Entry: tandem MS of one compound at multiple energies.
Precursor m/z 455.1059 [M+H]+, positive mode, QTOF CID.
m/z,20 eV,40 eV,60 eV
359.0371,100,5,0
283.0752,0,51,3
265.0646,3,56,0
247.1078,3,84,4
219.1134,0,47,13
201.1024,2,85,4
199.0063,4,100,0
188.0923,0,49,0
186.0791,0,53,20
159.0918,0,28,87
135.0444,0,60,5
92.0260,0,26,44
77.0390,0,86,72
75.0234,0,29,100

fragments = 359.0371 C13H15N2O6S2+; 283.0752 C12H15N2O4S+; 265.0646 C12H13N2O3S+; 199.0063 C8H7O4S+; 135.0444 C8H7O2+; 77.0390 C6H5+
formula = C18H22N4O6S2
smiles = COc1cc(OC)c(S(=O)(=O)n2nc(C)cc2C)cc1S(=O)(=O)n1nc(C)cc1C
